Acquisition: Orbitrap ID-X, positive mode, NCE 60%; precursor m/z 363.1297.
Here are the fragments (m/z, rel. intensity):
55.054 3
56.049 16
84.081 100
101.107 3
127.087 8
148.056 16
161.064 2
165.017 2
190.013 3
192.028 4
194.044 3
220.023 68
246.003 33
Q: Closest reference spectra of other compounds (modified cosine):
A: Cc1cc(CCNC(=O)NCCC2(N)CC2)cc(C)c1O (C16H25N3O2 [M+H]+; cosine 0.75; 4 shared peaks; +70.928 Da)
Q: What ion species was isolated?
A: [M+H]+
Q: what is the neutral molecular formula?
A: C17H19FN4O2S
Q: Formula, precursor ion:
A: C17H20FN4O2S+
Q: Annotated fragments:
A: 246.003 C12H5FNO2S+, 220.023 C11H7FNOS+, 127.087 C6H11N2O+, 84.081 C5H10N+, 56.049 C3H6N+
Q: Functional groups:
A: amide; secondary amine; urea; benzene ring; piperidine; thiophene; aryl fluoride
Q: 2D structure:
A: NC(=O)Nc1cc(-c2cccc(F)c2)sc1C(=O)NC1CCCNC1
